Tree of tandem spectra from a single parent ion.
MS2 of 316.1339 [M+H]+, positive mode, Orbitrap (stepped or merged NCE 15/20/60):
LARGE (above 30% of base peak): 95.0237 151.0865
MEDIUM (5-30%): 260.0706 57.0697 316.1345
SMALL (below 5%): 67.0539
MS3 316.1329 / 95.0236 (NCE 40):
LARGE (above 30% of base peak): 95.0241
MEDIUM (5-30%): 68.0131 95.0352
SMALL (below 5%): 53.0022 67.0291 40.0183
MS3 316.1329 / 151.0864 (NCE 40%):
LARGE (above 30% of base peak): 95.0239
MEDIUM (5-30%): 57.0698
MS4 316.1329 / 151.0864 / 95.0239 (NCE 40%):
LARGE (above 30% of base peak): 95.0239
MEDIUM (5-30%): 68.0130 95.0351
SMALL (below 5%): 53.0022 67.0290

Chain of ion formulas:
C13H22N3O4S+, minus C9H19NO3S gives C4H3N2O+
C13H22N3O4S+, minus C5H11NO3S gives C8H11N2O+, minus C4H8 gives C4H3N2O+
Predicted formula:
C13H21N3O4S
Give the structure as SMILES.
CC(C)(C)n1cc(C(=O)NS(=O)(=O)C2CCCOC2)cn1
